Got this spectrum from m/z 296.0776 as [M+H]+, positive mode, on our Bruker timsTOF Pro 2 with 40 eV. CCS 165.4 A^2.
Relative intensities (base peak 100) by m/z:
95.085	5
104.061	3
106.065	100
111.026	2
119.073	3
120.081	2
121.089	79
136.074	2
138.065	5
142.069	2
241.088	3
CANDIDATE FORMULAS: C14H17NO2S2 (+0.9 ppm), C9H18ClF3NO2P (-4.3 ppm), C11H15F2NO4S (+4.5 ppm), C12H16F3NS2 (+9.1 ppm), C7H17F3N3O2PS (-9.5 ppm); 43 CHNOPSFCl formulas within 10 ppm
FORMULA: C14H17NO2S2
FRAGMENTS: 121.089 C8H11N+; 106.065 C7H8N+; 104.061 C8H8+
SMILES: CCc1ccccc1NS(=O)(=O)c1cc(C)sc1C
